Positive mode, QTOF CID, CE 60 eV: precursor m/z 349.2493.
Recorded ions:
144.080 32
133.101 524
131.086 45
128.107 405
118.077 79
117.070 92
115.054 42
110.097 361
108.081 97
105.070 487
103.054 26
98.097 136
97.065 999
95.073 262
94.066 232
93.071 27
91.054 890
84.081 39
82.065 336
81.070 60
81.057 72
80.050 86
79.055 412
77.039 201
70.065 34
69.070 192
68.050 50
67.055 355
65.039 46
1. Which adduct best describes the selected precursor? [M+H]+
2. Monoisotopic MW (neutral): 348.2413
3. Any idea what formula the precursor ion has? C20H33N2O3+
4. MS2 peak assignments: 133.101 C10H13+, 105.070 C8H9+, 97.065 C6H9O+, 91.054 C7H7+, 79.055 C6H7+
5. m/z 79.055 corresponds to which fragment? C6H7+
6. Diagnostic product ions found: 91.054 = benzyl/tropylium; 77.039 = phenyl
7. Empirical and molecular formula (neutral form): C20H32N2O3
8. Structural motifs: alcohol; urea; benzene ring
9. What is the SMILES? N(C)(CC1(O)CCOCC1)C(=O)NC(C)Cc1ccc(C(C)C)cc1
